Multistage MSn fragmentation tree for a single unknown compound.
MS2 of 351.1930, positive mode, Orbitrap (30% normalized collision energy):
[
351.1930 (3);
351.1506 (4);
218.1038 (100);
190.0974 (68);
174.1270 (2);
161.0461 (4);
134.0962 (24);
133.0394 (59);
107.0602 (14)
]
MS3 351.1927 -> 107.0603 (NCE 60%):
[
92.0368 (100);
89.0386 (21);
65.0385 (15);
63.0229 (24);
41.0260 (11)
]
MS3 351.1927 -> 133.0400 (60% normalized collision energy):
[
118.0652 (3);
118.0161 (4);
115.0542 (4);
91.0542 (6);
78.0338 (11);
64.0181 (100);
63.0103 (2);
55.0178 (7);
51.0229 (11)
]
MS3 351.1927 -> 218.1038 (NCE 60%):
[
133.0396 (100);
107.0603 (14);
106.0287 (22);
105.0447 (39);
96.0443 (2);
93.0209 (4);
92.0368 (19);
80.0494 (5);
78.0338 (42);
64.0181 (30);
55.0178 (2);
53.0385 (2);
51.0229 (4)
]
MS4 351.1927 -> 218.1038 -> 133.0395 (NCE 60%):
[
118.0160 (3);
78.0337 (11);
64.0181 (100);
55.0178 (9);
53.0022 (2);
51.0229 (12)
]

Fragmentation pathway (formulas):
C19H23N6O+ -(C13H16N4O)-> C6H7N2+
C19H23N6O+ -(C9H11N)-> C10H12N5O+
Adduct: [M+H]+
Formula: C19H22N6O
Smiles: CC(CNC(=O)c1cnc2c(c1)nnn2C)N1CCc2ccccc2C1
